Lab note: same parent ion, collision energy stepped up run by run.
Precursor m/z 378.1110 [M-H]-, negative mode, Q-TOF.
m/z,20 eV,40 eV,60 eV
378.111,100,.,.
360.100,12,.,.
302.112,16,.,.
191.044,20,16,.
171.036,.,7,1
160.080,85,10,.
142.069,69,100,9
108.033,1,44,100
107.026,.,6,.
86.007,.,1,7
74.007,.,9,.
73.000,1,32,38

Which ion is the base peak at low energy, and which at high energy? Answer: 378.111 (C15H19F3N3O3S-) and 108.033 (C5H4N2O-), respectively.
Question: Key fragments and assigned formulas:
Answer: 360.100 C15H17F3N3O2S-, 302.112 C13H15F3N3O2-, 191.044 C7H6F3N2O-, 160.080 C7H14NOS-, 142.069 C7H12NS-, 108.033 C5H4N2O-, 73.000 C2H3NS-
Question: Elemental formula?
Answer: C15H20F3N3O3S
Question: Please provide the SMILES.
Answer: CC1(C)CCN(C(=O)Nc2ccc(OCC(F)(F)F)nc2)CCS1=O
